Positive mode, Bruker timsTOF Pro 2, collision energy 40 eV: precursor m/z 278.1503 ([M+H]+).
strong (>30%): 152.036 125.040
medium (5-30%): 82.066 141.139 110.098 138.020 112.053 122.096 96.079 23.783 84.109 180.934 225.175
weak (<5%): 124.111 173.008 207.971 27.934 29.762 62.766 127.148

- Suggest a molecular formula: C14H19N3O3
- Elucidated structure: COc1cc(=O)[nH]cc1C(=O)NC12CCCC1NCC2
